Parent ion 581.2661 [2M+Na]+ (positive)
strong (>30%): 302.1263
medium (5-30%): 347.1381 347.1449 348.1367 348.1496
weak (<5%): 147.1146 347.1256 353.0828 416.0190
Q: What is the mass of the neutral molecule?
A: 279.1372
Q: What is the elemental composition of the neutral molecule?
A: C17H17N3O
Q: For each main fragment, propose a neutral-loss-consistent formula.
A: 302.1263 C17H17N3NaO+
Q: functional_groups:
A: amide; benzene ring; pyrazole
Q: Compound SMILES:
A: CCCC(=O)Nc1ccc(-n2ncc3ccccc32)cc1
Q: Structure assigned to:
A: N-[4-(1H-indazol-1-yl)phenyl]butanamide
Q: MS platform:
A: Bruker timsTOF Pro 2
Q: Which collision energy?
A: 40 eV
Q: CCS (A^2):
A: 236.0
